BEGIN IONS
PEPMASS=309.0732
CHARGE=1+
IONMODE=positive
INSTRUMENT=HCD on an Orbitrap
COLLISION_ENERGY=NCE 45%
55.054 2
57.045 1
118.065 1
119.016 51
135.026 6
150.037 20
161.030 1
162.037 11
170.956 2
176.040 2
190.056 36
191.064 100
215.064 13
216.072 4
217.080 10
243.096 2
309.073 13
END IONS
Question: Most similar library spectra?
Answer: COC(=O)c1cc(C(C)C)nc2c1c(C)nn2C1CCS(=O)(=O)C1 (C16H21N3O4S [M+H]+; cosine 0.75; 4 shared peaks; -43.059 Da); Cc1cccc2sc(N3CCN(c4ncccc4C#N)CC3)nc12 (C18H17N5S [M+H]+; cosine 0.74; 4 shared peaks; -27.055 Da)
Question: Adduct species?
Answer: [M+H]+
Question: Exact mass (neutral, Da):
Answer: 308.0653
Question: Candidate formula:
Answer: C14H16N2O2S2
Question: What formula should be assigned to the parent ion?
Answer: C14H17N2O2S2+
Question: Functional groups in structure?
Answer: sulfone, benzene ring, thiazole
Question: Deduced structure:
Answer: CN(c1nc(-c2ccccc2)cs1)C1CCS(=O)(=O)C1
